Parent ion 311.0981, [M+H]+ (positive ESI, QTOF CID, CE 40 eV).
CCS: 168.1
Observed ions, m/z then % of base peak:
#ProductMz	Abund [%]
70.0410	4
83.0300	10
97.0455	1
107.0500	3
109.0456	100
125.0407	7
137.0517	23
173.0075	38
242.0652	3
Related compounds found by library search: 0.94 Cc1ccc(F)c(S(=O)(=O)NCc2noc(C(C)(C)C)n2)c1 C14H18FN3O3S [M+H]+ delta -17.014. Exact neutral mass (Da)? 310.0900. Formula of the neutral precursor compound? C13H15FN4O2S. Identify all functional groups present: sulfonamide; benzene ring; pyrrolidine; aryl fluoride. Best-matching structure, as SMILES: Cc1ccc(F)c(S(=O)(=O)N2CCC(n3cncn3)C2)c1.
